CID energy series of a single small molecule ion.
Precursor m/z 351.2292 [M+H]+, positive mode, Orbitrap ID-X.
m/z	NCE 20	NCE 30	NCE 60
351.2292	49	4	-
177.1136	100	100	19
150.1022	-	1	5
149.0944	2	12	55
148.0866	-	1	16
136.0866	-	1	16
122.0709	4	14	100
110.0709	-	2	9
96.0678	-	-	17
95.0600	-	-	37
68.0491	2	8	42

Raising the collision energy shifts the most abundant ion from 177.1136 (C9H13N4+) to 122.0709 (C6H8N3+).
fragments: 177.1136 C9H13N4+, 149.0944 C8H11N3+, 148.0866 C8H10N3+, 136.0866 C7H10N3+, 122.0709 C6H8N3+, 68.0491 C4H6N+
formula: C20H26N6
smiles: CC(C)(C)c1nc2ccccc2n1C1CN(Cc2nnc3n2CCC3)C1
